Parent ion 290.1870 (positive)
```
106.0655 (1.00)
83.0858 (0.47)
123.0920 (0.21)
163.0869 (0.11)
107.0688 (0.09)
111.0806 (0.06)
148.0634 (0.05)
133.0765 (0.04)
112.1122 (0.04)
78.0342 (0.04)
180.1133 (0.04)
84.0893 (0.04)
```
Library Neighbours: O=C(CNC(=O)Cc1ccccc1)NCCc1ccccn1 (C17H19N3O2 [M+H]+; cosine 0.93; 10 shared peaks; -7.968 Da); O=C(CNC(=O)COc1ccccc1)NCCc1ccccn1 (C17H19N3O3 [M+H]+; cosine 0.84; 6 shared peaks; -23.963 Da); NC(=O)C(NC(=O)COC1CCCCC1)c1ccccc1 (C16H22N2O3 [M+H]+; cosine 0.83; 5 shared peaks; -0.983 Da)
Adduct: [M+H]+
Neutral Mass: 289.1790
Formula: C16H23N3O2
Smiles: CC(NC(=O)CNC(=O)C1CCCCC1)c1ccccn1
Instrument: Bruker timsTOF Pro 2
Collision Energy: 40 eV
Ccs: 169.7
